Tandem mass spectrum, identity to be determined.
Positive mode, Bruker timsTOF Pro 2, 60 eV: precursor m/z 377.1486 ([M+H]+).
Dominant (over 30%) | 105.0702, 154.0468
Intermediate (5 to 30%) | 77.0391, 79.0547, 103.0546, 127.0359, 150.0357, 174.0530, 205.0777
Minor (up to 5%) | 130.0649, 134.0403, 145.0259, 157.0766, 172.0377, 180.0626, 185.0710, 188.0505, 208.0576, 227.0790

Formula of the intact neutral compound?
C20H19F3N2O2
What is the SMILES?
CC(C(=O)NC1CCN(c2ccccc2C(F)(F)F)C1=O)c1ccccc1
